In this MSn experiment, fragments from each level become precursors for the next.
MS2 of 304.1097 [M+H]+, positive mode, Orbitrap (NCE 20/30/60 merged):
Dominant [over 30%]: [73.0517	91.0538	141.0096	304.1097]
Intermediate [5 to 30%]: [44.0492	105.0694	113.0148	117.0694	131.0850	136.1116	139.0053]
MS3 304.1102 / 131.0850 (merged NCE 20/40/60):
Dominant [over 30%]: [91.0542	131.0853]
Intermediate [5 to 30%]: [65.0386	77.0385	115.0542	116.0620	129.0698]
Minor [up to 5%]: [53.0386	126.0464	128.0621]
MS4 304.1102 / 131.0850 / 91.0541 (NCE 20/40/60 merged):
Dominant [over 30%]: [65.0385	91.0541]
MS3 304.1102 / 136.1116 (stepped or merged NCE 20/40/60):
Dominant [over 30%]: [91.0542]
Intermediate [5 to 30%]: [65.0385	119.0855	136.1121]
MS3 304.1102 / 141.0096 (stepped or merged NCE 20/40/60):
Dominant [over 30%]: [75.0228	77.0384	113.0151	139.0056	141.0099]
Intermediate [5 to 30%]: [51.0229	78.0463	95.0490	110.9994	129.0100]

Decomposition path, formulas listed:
C17H19ClNO2+, minus C8H5ClO2 gives C9H14N+
C17H19ClNO2+, minus C10H13NO gives C7H6ClO+
1. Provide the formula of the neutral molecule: C17H18ClNO2
2. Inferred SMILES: O=C(COc1ccc(Cl)cc1)NCCCc1ccccc1
